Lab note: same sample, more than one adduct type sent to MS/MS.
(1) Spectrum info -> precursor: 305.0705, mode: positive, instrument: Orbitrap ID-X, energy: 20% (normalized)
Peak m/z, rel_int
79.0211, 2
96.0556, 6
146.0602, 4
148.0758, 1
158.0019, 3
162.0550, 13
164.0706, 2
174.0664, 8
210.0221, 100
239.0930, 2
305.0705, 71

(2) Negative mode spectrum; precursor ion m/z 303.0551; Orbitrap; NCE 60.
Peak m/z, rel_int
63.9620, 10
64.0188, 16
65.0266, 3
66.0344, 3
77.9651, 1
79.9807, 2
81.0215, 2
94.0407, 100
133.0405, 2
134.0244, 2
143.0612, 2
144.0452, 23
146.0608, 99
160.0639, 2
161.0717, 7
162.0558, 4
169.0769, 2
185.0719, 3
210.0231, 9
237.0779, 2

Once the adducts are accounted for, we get 304.0632 from 305.0705 as [M+H]+; 304.0624 from 303.0551 as [M-H]-.
Determine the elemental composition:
C13H12N4O3S
Fragment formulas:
from the [M+H]+ precursor, 210.0221 C9H8NO3S+; 146.0602 C9H8NO+; 96.0556 C4H6N3+
Which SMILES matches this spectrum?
O=C1CCc2cc(S(=O)(=O)Nc3cccnn3)ccc2N1
